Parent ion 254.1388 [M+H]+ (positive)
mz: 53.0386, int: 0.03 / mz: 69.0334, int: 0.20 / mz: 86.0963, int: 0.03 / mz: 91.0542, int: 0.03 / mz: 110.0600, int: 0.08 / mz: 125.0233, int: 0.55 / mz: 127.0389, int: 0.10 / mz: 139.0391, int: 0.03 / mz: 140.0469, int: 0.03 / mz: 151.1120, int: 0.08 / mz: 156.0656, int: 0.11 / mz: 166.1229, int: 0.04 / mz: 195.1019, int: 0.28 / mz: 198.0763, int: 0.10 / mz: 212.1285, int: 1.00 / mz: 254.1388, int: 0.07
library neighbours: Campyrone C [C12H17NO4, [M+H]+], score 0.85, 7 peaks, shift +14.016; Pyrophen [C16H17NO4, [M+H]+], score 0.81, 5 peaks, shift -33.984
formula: C13H19NO4
neutral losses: C2H2O (ketene) to 212.1285
np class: Polyketides / Cyclic polyketides
smiles: CCC(C)C(NC(C)=O)c1cc(OC)cc(=O)o1
name: Campyrone A
reported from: Aspergillus niger
instrument: Orbitrap ID-X, MSn scans merged into one pseudo-MS2
collision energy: stepped or merged NCE 15/20/40/60
